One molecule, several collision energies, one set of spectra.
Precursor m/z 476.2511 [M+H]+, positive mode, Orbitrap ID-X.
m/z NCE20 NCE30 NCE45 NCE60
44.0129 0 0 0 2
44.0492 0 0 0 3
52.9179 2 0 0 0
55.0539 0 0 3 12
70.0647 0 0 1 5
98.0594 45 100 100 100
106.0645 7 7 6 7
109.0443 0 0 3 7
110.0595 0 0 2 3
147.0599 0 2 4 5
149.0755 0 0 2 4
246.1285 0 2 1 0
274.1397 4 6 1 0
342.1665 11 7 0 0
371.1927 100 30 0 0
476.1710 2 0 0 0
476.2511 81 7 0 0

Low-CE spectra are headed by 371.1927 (C22H25F2N2O+); high-CE spectra are headed by 98.0594 (C5H8NO+).
Top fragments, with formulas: 371.1927 C22H25F2N2O+, 342.1665 C21H22F2NO+, 98.0594 C5H8NO+, 55.0539 C4H7+. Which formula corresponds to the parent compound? C29H31F2N3O. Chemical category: Diphenylmethanes. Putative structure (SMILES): O=C1NCN(c2ccccc2)C12CCN(CCCC(c1ccc(F)cc1)c1ccc(F)cc1)CC2. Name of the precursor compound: Fluspirilene.
